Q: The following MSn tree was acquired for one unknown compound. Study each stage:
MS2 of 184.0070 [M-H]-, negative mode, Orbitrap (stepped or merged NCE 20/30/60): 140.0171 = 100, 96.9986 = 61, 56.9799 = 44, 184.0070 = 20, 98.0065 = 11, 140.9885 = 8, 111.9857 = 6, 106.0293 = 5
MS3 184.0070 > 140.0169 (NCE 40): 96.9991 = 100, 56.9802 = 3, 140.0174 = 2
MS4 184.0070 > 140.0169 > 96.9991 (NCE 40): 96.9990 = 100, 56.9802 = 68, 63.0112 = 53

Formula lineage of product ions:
C7H6NO3S- -(CO2)-> C6H6NOS- -(C2H3O)-> C4H3NS-
{"formula": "C7H7NO3S", "smiles": "CC(=O)Nc1ccc(C(=O)O)s1"}
